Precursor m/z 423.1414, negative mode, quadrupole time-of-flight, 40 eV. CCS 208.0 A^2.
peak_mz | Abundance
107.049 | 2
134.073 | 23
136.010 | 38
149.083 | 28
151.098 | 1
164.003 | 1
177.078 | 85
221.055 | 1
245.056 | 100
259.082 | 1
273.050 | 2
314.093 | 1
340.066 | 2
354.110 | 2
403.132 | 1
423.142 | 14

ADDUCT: [M-H]-
PRECURSOR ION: C21H20FN6OS-
FORMULA: C21H21FN6OS
SMILES: Cc1nn(Cc2ccc(F)cc2)c2sc(C(=O)N3CCCCC3c3nc[nH]n3)cc12
